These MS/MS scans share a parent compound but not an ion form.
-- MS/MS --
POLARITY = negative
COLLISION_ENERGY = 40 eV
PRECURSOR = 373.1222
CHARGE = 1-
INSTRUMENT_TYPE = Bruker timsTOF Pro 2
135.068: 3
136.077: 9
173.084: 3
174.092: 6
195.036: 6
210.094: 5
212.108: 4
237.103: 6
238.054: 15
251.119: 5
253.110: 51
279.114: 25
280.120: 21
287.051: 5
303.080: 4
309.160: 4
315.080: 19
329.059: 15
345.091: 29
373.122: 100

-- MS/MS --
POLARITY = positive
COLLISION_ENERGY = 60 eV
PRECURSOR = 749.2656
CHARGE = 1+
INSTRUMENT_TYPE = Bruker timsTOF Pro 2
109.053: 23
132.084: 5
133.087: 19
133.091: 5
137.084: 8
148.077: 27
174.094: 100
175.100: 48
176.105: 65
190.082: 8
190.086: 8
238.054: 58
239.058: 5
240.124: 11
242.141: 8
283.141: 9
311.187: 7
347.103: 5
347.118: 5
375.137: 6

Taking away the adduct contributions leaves 374.1295 from 373.1222 as [M-H]-; 374.1292 from 749.2656 as [2M+H]+.
1. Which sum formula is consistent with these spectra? C19H22N2O4S
2. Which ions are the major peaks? from the [2M+H]+ precursor, 238.054 C11H12NO3S+, 176.105 C11H14NO+, 148.077 C9H10NO+
3. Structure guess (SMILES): CCOc1cccc(NS(=O)(=O)c2ccc3c(c2)CC(C)N3C(C)=O)c1
